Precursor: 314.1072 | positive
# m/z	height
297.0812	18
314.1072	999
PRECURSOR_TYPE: [M+H]+
Anyone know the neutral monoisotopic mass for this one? 313.0997
Which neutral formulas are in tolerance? C15H15N5OS (+0.6 ppm), C12H16FN5O2S (-3.0 ppm), C10H19NO10 (-3.1 ppm), C13H22Cl2FNO2 (-4.0 ppm); 22 CHNOPSFCl formulas within 5 ppm
Proposed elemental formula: C15H15N5OS
Give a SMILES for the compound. Cc1nc2c(c(=O)[nH]1)CN(c1ncnc3sc(C)c(C)c13)C2
Instrument: Orbitrap ID-X
CE: NCE 20%
